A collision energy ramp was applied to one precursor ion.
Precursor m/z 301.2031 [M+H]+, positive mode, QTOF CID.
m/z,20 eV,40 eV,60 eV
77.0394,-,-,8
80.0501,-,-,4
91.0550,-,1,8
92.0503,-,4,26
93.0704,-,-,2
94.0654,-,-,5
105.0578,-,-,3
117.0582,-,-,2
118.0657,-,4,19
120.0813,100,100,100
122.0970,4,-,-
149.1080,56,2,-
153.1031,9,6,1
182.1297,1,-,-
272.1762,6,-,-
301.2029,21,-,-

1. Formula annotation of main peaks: 149.1080 C9H13N2+; 120.0813 C8H10N+; 118.0657 C8H8N+; 92.0503 C6H6N+
2. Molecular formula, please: C17H24N4O
3. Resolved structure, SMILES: Cc1ccncc1C(C)NCC1CCCOC1c1cn[nH]c1
